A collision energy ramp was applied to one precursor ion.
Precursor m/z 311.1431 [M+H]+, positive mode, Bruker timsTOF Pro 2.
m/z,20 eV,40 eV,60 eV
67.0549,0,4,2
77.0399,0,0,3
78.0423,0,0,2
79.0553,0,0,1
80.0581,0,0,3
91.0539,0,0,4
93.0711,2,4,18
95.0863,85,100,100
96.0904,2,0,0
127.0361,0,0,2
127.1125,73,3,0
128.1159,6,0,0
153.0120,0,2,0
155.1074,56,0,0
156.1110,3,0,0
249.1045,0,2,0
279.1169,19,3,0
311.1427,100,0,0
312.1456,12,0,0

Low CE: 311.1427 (C15H23N2O3S+) most intense. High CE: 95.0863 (C7H11+) most intense.
1. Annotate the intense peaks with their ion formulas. 279.1169 C14H19N2O2S+, 155.1074 C9H15O2+, 127.1125 C8H15O+, 95.0863 C7H11+, 93.0711 C7H9+
2. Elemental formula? C15H22N2O3S
3. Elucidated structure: COCCC1(C(=O)Nc2nc3c(s2)COCC3)CCCC1
